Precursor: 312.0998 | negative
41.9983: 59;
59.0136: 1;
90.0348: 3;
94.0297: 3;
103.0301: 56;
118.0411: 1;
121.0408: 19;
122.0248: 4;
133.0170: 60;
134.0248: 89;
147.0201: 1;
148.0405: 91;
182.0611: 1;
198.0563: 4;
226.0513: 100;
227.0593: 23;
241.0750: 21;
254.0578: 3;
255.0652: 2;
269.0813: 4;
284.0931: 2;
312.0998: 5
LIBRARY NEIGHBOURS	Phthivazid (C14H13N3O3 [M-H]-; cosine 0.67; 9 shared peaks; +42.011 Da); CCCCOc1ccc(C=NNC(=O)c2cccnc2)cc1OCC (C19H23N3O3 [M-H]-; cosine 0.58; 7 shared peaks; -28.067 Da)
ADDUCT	[M-H]-
NEUTRAL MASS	313.1063
FORMULA	C16H15N3O4
PRECURSOR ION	C16H14N3O4-
FRAGMENTS	148.0405 C8H6NO2-, 103.0301 C6H3N2-, 41.9983 CNO-
SMILES	COc1cc(C=NNC(=O)c2ccncc2)ccc1OC(C)=O
INSTRUMENT	Orbitrap ID-X
COLLISION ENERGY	NCE 45%
